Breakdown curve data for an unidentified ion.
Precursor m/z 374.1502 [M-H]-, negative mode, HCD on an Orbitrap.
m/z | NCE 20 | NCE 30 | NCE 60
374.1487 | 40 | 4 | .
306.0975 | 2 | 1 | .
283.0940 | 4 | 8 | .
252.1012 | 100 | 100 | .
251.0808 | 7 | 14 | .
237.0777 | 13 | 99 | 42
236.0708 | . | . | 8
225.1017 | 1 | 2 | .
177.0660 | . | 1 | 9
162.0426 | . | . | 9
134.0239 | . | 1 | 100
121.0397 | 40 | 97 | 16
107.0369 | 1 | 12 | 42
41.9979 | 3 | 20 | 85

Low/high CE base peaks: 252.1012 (C16H14NO2-) / 134.0239 (C7H4NO2-).
Fragments	252.1012 C16H14NO2-; 251.0808 C15H11N2O2-; 237.0777 C15H11NO2-; 134.0239 C7H4NO2-; 121.0397 C6H5N2O-; 107.0369 C6H5NO-; 41.9979 CNO-
Formula	C22H21N3O3
Smiles	COc1ccc(NC(=O)C(Cc2ccccc2)NC(=O)c2cccnc2)cc1
